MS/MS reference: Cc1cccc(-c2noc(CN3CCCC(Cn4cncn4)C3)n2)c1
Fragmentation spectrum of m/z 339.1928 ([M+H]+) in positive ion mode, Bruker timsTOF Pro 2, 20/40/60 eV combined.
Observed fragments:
mid-size peaks (5-30%): m/z 110.097 / 136.087 / 339.194
big peaks (30-100%): m/z 179.130
